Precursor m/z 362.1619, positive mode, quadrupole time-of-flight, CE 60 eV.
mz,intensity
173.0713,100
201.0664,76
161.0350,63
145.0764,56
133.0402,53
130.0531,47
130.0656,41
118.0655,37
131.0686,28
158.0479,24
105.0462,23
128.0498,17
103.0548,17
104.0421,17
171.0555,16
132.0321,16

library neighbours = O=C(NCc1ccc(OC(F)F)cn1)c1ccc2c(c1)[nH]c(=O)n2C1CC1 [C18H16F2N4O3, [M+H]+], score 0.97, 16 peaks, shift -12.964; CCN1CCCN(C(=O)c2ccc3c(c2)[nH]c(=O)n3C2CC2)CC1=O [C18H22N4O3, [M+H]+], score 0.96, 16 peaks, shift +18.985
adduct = [M+H]+
formula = C20H19N5O2
fragments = 201.0664 C11H9N2O2+, 173.0713 C10H9N2O+, 161.0350 C8H5N2O2+, 145.0764 C9H9N2+, 133.0402 C7H5N2O+
smiles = Cc1ccc2[nH]c(CNC(=O)c3ccc4c(c3)[nH]c(=O)n4C3CC3)nc2c1
name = 1-cyclopropyl-N-[(5-methyl-1H-1,3-benzodiazol-2-yl)methyl]-2-oxo-2,3-dihydro-1H-1,3-benzodiazole-5-carboxamide
